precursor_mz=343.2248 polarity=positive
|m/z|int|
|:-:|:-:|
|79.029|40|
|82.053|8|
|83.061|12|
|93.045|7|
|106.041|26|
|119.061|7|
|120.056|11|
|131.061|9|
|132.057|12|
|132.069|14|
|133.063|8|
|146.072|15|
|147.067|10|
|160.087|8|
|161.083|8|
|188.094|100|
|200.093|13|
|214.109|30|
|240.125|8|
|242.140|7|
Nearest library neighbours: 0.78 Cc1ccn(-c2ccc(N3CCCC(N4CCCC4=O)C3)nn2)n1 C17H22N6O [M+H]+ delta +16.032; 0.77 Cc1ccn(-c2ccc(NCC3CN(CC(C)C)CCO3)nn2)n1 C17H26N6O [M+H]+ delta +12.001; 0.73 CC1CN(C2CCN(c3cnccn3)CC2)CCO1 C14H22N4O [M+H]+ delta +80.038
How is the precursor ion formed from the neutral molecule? [M+H]+
Exact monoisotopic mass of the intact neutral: 342.2168
Possible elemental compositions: C18H26N6O (+2.1 ppm), C14H31FN2O6 (+2.7 ppm), C15H32F2N2O2S (+6.6 ppm); 26 CHNOPSFCl formulas within 10 ppm
Molecular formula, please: C18H26N6O
Annotate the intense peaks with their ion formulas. 214.109 C11H12N5+; 200.093 C10H10N5+; 188.094 C9H10N5+; 146.072 C8H8N3+; 132.069 C8H8N2+; 106.041 C5H4N3+; 83.061 C4H7N2+; 79.029 C4H3N2+
Common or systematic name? N,N-diethyl-1-[6-(3-methyl-1H-pyrazol-1-yl)pyridazin-3-yl]piperidine-4-carboxamide
SMILES: CCN(CC)C(=O)C1CCN(c2ccc(-n3ccc(C)n3)nn2)CC1
Instrument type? Bruker timsTOF Pro 2
Collision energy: 60 eV
Collision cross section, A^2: 187.7
